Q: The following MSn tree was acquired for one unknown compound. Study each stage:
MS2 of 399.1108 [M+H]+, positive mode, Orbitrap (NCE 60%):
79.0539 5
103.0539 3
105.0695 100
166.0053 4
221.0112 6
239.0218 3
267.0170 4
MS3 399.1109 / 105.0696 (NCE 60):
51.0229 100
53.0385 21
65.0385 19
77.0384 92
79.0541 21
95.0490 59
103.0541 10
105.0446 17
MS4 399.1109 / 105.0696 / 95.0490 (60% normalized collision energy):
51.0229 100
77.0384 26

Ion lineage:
C21H20ClN2O4+, minus C13H11ClN2O4 gives C8H9+
Neutral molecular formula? C21H19ClN2O4
Write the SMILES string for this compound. CCOC(=O)c1nn(-c2ccccc2Cl)c(=O)cc1OCc1ccc(C)cc1
